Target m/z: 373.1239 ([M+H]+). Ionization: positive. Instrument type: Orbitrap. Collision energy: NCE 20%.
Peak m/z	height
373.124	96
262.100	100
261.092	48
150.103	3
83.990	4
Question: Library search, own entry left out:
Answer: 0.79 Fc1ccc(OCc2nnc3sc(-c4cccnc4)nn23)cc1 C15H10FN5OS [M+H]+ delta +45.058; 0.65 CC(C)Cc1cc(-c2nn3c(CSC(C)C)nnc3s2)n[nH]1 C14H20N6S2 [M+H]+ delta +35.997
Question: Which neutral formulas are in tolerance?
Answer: C17H17FN6OS (-0.6 ppm), C22H19F3S (+1.8 ppm), C14H18F2N6O2S (-3.7 ppm); 63 CHNOPSFCl formulas within 5 ppm
Question: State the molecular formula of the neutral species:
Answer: C17H17FN6OS
Question: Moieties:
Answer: benzene ring; pyrazole; aryl fluoride
Question: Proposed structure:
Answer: CC(C)Cc1cc(-c2nn3c(COc4ccc(F)cc4)nnc3s2)n[nH]1
